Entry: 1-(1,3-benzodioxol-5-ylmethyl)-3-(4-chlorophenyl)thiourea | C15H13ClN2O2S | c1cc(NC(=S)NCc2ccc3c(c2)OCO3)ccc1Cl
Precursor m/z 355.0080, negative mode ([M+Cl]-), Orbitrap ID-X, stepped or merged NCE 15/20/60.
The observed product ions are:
(319.031, 100) = C15H12ClN2O2S-
(126.011, 15) = C6H5ClN-
(192.012, 8) = C9H6NO2S-
